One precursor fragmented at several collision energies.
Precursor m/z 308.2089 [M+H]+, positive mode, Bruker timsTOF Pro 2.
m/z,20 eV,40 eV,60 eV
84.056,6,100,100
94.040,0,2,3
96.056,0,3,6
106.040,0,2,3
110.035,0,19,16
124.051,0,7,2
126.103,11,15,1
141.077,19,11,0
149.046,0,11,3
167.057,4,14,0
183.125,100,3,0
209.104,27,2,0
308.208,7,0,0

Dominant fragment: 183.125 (C8H15N4O+) at low energy, 84.056 (C3H6N3+) at high energy.
Fragments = 209.104 C9H13N4O2+; 183.125 C8H15N4O+; 167.057 C6H7N4O2+; 149.046 C6H5N4O+; 141.077 C5H9N4O+; 126.103 C6H12N3+; 110.035 C4H4N3O+; 84.056 C3H6N3+
Formula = C15H25N5O2
Smiles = CC(C)n1nccc1NC(=O)CNC(=O)NC1CCCCC1
